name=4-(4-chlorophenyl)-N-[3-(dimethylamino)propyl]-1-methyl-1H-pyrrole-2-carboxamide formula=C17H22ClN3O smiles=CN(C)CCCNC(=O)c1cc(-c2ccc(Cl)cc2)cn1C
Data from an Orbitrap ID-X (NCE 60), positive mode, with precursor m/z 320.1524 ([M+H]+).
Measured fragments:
productMz: 218.0367, int: 100, label: C12H9ClNO+; productMz: 190.0416, int: 10, label: C11H9ClN+; productMz: 129.1018, int: 7, label: C6H13N2O+; productMz: 121.0756, int: 3, label: C7H9N2+; productMz: 118.0647, int: 5; productMz: 96.0440, int: 4, label: C5H6NO+; productMz: 86.0960, int: 3, label: C5H12N+; productMz: 58.0648, int: 5, label: C3H8N+
